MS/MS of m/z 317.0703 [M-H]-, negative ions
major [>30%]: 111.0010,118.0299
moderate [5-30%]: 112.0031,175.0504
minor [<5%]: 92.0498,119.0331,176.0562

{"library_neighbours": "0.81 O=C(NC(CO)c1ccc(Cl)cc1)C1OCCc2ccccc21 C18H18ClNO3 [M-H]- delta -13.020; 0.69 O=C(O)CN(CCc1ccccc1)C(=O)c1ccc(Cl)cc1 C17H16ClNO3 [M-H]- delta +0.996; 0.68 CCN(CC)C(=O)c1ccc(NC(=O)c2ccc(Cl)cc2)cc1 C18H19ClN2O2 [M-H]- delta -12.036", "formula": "C16H15ClN2O3", "fragments": "175.0504 C9H7N2O2-; 118.0299 C7H4NO-; 111.0010 C6H4Cl-; 92.0498 C6H6N-", "smiles": "CNC(=O)c1cccc(NC(=O)c2cc(Cl)ccc2OC)c1", "name": "5-chloro-2-methoxy-N-[3-(methylcarbamoyl)phenyl]benzamide", "instrument": "Bruker timsTOF Pro 2", "collision_energy": "40 eV", "ccs": "178.6"}
